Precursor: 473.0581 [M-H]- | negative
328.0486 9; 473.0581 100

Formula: C18H17F3N4O4S2
Precursor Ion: C18H16F3N4O4S2-
Smiles: N(c1ccc(C)c(S(=O)(=O)Nc2cccc(C(F)(F)F)c2)c1)S(=O)(=O)c1ccn(C)n1
Instrument: Orbitrap ID-X
Collision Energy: NCE 20
